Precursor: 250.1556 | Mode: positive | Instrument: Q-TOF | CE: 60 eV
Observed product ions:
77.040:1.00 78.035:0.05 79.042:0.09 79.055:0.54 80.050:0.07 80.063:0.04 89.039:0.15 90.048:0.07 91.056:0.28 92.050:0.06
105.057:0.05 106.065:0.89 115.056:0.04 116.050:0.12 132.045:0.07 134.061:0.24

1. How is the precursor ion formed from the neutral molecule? [M+H]+
2. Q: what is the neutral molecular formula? C13H19N3O2
3. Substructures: amide; urea; benzene ring
4. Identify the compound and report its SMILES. CC(C)NC(=O)N(C)Cc1cccc(C(N)=O)c1
